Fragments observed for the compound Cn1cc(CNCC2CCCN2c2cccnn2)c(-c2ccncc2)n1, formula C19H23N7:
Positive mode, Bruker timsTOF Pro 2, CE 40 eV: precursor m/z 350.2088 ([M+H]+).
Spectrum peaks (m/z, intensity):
strong (>30%): 172.088 [C10H10N3+]
medium (5-30%): 131.061 [C8H7N2+] 157.064 [C9H7N3+] 162.103 [C9H12N3+]
weak (<5%): 104.050 145.077 [C9H9N2+] 155.061 [C10H7N2+] 156.069 [C10H8N2+] 171.080 [C10H9N3+]
